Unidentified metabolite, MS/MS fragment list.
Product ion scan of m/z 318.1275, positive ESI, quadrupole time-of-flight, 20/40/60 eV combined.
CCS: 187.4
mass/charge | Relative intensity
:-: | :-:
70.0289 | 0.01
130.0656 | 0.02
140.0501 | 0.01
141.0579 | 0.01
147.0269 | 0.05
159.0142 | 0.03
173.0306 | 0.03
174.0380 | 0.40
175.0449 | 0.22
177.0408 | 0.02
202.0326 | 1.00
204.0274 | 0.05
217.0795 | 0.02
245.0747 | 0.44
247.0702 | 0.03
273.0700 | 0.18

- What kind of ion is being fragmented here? [M+H]+
- Assigned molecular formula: C16H19N3O2S
- Identify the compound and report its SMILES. CCNC(=O)C(C)NC(=O)c1ccc(-c2nc(C)cs2)cc1
